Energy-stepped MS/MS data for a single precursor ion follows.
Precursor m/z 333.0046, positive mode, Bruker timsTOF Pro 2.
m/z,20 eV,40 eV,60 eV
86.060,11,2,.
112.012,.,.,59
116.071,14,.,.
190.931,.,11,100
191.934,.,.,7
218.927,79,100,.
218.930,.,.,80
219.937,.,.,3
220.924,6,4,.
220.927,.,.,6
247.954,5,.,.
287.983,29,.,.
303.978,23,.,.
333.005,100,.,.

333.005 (C12H12BrF2N2O2+) dominates at low energy and 190.931 (C6H2BrF2+) at high energy.
What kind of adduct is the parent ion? [M+H]+
Determine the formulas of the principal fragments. 303.978 C11H9BrF2NO2+; 287.983 C11H9BrF2NO+; 218.930 C9H2BrNO+; 218.927 C7H2BrF2O+; 190.931 C6H2BrF2+; 112.012 C6H2F2+; 86.060 C4H8NO+
Elemental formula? C12H11BrF2N2O2
Which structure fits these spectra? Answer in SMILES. CC1(C(N)=O)CN(C(=O)c2cc(F)cc(Br)c2F)C1
